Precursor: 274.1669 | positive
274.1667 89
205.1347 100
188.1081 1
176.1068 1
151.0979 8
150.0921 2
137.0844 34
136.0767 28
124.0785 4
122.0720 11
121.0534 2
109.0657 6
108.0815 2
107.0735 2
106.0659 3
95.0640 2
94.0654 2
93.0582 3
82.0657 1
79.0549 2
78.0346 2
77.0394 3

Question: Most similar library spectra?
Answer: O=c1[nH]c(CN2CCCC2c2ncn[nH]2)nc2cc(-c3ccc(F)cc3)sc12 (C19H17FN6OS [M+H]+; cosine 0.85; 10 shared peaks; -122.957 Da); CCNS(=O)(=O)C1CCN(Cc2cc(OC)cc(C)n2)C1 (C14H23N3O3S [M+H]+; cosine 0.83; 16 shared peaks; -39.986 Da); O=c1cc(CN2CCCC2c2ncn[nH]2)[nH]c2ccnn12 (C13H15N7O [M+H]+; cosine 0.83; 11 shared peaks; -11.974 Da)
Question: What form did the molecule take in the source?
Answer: [M+H]+
Question: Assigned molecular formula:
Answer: C14H19N5O
Question: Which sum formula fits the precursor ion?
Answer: C14H20N5O+
Question: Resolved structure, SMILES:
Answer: COc1cc(C)nc(CN2CCCC2c2ncn[nH]2)c1
Question: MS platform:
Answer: Bruker timsTOF Pro 2
Question: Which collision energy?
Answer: 20/40/60 eV combined
Question: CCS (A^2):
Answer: 161.2
